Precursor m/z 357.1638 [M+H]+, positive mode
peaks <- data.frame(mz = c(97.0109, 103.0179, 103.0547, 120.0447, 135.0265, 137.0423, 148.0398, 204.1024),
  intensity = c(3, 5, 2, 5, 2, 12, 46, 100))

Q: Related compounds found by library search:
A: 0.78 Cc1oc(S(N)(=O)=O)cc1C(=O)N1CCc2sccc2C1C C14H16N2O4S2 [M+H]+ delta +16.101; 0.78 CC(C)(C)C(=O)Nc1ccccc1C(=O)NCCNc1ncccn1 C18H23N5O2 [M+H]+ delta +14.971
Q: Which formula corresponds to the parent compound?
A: C20H24N2O2S
Q: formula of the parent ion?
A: C20H25N2O2S+
Q: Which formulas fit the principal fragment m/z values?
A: 204.1024 C12H14NO2+, 148.0398 C8H6NO2+, 137.0423 C8H9S+, 120.0447 C7H6NO+, 103.0179 C7H3O+, 97.0109 C5H5S+
Q: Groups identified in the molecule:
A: amide; benzene ring; pyrrolidine; thiophene
Q: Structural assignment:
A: CC(C)(C)NC(=O)c1ccc(C(=O)N2CCCC2c2cccs2)cc1
Q: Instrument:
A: Bruker timsTOF Pro 2
Q: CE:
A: 40 eV
Q: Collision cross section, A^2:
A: 190.7
